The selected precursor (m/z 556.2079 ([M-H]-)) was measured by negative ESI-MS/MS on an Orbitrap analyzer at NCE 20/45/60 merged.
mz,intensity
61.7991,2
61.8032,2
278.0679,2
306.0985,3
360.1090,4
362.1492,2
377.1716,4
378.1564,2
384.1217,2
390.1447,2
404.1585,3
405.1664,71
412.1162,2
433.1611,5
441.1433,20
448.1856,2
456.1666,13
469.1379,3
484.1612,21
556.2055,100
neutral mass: 557.2153
formula: C26H32ClN7O5
fragments: 441.1433 C21H22ClN6O3-; 433.1611 C22H21N6O4-
groups: amide, methoxy, aniline nitrogen, benzene ring, pyridine, piperidine, pyrimidine
smiles: CNC(=O)COc1cc2cc(Nc3nc(N4CCC(C(=O)N(C)C)CC4)ncc3Cl)cc(OC)c2n(C)c1=O
